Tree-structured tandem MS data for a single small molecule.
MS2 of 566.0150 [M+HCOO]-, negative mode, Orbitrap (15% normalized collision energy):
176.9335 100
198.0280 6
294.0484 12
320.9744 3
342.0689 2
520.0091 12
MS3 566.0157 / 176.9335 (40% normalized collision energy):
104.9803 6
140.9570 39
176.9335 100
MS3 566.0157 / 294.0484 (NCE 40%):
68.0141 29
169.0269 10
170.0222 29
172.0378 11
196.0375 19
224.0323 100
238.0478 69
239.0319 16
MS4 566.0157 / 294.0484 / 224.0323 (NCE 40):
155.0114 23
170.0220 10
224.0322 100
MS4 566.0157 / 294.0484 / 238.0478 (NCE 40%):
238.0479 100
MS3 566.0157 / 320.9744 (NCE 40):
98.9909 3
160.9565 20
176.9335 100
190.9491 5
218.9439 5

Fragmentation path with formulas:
C21H17Cl2F3N3O6S-, minus C15H14F3N3O6 gives C6H3Cl2S-
1. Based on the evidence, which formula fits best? C20H16Cl2F3N3O4S
2. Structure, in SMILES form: OCC1OC(Sc2ccc(Cl)c(Cl)c2)C(O)C(n2cc(-c3cc(F)c(F)c(F)c3)nn2)C1O
